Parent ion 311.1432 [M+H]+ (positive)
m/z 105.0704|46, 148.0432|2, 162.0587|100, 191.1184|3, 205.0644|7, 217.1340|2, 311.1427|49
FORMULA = C15H22N2O3S
PRECURSOR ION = C15H23N2O3S+
RDBE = 6
SMILES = CCS(=O)(=O)C1CN(CC(=O)NCc2cccc(C)c2)C1
INSTRUMENT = Bruker timsTOF Pro 2
COLLISION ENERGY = 20 eV
CCS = 182.6
